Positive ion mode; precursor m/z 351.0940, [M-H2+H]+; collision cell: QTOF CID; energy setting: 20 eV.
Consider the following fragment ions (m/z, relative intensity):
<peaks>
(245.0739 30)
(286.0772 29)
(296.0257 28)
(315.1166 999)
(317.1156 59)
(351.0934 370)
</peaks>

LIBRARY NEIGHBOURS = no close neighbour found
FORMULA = C17H21ClN2O2S
SMILES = CCCOc1ccc(Cl)cc1NCc1csc(C2CCCO2)n1
